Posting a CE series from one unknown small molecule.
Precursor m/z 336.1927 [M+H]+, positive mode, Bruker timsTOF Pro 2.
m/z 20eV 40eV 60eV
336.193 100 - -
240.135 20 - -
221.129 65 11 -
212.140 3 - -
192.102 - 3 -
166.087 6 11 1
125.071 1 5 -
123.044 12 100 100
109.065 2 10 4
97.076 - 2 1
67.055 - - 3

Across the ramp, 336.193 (C17H26N3O4+) is the base peak at the low end and 123.044 (C7H7O2+) at the high end.
FRAGMENTS	240.135 C11H18N3O3+, 221.129 C12H17N2O2+, 166.087 C9H12NO2+, 123.044 C7H7O2+
FORMULA	C17H25N3O4
NAME	2-[4-(3,5-dimethylfuran-2-carbonyl)piperazin-1-yl]-1-(morpholin-4-yl)ethan-1-one
SMILES	Cc1cc(C)c(C(=O)N2CCN(CC(=O)N3CCOCC3)CC2)o1
